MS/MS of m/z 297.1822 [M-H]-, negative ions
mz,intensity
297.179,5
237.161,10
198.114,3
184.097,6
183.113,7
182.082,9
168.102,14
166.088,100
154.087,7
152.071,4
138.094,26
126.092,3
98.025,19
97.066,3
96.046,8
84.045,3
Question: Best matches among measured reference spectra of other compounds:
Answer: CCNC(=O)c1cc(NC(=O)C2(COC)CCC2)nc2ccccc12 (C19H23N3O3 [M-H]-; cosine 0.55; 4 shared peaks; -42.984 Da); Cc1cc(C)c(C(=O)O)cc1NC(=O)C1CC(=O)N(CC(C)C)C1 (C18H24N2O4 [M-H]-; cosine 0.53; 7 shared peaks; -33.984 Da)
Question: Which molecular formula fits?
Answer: C15H26N2O4
Question: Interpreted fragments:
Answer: 237.161 C13H21N2O2-, 168.102 C9H14NO2-, 166.088 C9H12NO2-, 138.094 C8H12NO-, 98.025 C4H4NO2-
Question: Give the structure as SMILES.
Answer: CC(C)CN1CC(C(=O)NC2(CO)CCCOC2)CC1=O
Question: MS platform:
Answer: Bruker timsTOF Pro 2
Question: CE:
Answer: 40 eV
Question: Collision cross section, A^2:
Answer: 176.4
